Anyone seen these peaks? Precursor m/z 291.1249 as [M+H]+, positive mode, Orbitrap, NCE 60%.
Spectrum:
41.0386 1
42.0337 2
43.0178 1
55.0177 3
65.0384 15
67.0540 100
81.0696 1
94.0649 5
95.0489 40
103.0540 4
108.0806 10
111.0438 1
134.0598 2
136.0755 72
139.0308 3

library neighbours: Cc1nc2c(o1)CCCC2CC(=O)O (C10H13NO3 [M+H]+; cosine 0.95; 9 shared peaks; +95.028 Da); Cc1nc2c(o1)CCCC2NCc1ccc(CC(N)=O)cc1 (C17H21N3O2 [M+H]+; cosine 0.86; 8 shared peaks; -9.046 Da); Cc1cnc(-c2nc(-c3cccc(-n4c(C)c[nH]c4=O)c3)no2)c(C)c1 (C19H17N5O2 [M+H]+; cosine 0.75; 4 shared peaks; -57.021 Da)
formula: C16H19ClN2O
precursor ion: C16H20ClN2O+
fragments: 136.0755 C8H10NO+; 108.0806 C7H10N+; 95.0489 C6H7O+; 67.0540 C5H7+; 65.0384 C5H5+
smiles: o1c(C)nc2c1CCCC2NC(C)c1ccccc1Cl
